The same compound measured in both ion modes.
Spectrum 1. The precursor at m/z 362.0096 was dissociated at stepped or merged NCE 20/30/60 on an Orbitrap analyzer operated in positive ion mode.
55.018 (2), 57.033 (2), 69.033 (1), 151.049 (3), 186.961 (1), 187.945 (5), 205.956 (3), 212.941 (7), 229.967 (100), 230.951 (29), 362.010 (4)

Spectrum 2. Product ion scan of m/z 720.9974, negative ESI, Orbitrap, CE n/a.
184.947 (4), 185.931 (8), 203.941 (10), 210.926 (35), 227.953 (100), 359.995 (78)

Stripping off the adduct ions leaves 361.0023 from 362.0096 as [M+H]+, 361.0023 from 720.9974 as [2M-H]-.
formula	C10H12BrN5O5
fragments	from the [M+H]+ precursor, 229.967 C5H5BrN5O+; 212.941 C5H2BrN4O+; 151.049 C5H5N5O+
class	Nucleosides, nucleotides, and analogues / Purine nucleosides
name	8-Bromoguanosine
smiles	Nc1nc(=O)c2nc(Br)n(C3OC(CO)C(O)C3O)c2[nH]1
